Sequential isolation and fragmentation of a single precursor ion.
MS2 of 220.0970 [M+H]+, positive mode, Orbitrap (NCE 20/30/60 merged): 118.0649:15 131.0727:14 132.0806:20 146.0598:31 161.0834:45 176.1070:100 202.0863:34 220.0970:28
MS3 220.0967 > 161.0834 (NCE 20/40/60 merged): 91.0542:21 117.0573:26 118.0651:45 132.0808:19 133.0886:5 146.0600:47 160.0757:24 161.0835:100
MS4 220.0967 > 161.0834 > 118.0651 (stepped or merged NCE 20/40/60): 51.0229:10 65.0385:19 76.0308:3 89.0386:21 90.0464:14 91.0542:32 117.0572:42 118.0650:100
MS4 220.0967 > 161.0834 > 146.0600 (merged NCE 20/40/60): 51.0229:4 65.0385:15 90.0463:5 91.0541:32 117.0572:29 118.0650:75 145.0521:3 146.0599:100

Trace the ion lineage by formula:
C12H14NO3+ -(C2H3O2)-> C10H11NO+ -(C2H3O)-> C8H8N+
C12H14NO3+ -(C2H3O2)-> C10H11NO+ -(CH3)-> C9H8NO+
Formula	C12H13NO3
Smiles	COc1ccc2c(c1)c(C(=O)O)c(C)n2C
